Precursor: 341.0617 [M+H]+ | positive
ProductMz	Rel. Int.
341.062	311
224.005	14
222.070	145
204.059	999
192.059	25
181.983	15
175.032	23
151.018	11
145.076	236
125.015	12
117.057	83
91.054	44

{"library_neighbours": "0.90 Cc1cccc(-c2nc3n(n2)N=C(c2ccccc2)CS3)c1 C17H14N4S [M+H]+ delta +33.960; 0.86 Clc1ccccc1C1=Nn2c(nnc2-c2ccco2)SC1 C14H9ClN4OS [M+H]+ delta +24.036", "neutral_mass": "340.0549", "candidate_formulas": "C9H14ClF5N4S (-1.1 ppm), C17H13ClN4S (-1.5 ppm), C12H10F2N6O2S (-2.9 ppm), C11H15Cl2F5N2 (+3.5 ppm); 59 CHNOPSFCl formulas within 5 ppm", "formula": "C17H13ClN4S", "precursor_ion": "C17H14ClN4S+", "smiles": "Clc1ccc(C2=CSc3nnc(Cc4ccccc4)n3N2)cc1", "name": "3-benzyl-6-(4-chlorophenyl)-5H-[1,2,4]triazolo[3,4-b][1,3,4]thiadiazine", "instrument": "Orbitrap ID-X", "collision_energy": "NCE 30"}
